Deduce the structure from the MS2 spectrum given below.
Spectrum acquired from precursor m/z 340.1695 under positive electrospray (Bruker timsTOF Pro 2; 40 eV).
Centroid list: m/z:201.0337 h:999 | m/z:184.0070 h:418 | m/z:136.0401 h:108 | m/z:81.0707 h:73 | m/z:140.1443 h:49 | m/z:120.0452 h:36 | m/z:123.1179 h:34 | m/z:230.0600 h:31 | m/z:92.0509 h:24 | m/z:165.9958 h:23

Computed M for [M+H]+: 340.1695 - 1.0073 = 339.1622
Taking C16H25N3O3S from the 41 candidates at 10 ppm (+1.7 ppm error, RDBE 6).
Product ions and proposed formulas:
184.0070 C7H6NO3S+, loss of C9H20N2
140.1443 C9H18N+, loss of C7H8N2O3S
123.1179 C9H15+, loss of C7H11N3O3S
120.0452 C7H6NO+, loss of C9H20N2O2S
81.0707 C6H9+, loss of C10H17N3O3S
Annotation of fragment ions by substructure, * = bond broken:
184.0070 *C(=O)c1[nH]c(C)c(S(*)(=O)=O)c1C
140.1443 *N1CC2(CCC2)C1C(C)C
123.1179 *CC1(C(*)C(C)C)CCC1
120.0452 *C(=O)c1[nH]c(C)c(*)c1C
This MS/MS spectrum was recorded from Cc1[nH]c(C(=O)N2CC3(CCC3)C2C(C)C)c(C)c1S(N)(=O)=O, which has the formula C16H25N3O3S.
